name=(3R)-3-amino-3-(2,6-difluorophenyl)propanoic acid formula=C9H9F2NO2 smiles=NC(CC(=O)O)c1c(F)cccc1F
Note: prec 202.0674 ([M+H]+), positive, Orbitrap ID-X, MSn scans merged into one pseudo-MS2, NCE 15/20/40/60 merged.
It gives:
75.023 [0.81] (C6H3+)
113.040 [0.22]
123.024 [0.19]
142.046 [0.13] (C7H6F2N+)
143.030 [1.00]
185.041 [0.15] (C9H7F2O2+)
202.067 [0.16] (C9H10F2NO2+)
